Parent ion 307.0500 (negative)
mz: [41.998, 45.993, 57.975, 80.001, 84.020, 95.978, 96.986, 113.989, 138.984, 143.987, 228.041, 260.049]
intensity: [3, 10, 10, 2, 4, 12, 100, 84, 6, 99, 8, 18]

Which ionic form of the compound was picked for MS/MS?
[M-H]-
Determine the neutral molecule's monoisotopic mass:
308.0579
Provide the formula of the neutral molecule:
C12H12N4O4S
Label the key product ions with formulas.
260.049 C12H10N3O2S-, 143.987 C3H2N3O2S-, 113.989 C3H2N2OS-, 96.986 C3HN2S-, 95.978 C3N2S-
Groups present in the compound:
methoxy, nitro, urea, benzene ring, thiazole
What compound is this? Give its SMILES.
O(C)c1ccc(CNC(=O)Nc2ncc([N+](=O)[O-])s2)cc1
Annotated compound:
AR-A014418
Instrument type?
Orbitrap ID-X
Energy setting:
NCE 30
